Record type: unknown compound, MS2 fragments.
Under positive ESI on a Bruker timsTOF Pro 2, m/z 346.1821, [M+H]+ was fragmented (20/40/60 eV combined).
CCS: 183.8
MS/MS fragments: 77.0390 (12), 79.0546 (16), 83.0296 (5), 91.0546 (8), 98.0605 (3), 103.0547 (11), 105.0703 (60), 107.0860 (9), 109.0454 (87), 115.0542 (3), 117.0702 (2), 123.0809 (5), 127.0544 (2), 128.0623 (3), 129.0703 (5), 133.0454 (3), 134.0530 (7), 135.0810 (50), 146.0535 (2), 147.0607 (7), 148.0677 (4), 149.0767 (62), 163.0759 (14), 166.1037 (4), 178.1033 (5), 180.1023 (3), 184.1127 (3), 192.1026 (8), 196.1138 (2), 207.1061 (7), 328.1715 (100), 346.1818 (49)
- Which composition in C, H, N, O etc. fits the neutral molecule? C20H24FNO3
- Structure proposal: Cc1cc(C)cc(OCC(=O)NCC(CO)Cc2ccc(F)cc2)c1
- Name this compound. 2-(3,5-dimethylphenoxy)-N-{2-[(4-fluorophenyl)methyl]-3-hydroxypropyl}acetamide
